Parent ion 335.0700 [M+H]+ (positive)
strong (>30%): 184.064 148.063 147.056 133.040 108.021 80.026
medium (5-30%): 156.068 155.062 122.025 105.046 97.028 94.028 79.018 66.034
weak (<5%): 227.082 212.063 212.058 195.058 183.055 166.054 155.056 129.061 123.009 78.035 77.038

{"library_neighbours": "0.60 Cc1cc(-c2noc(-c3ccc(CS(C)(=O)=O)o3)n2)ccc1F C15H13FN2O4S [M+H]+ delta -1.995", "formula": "C15H14N2O5S", "fragments": "147.056 C8H7N2O+; 133.040 C7H5N2O+; 80.026 C5H4O+", "diagnostic_ions": "77.038 = phenyl", "name": "5-[5-(methanesulfonylmethyl)furan-2-yl]-3-(4-methoxyphenyl)-1,2,4-oxadiazole", "smiles": "COc1ccc(-c2noc(-c3ccc(CS(C)(=O)=O)o3)n2)cc1", "instrument": "Bruker timsTOF Pro 2", "collision_energy": "60 eV", "ccs": "176.2"}
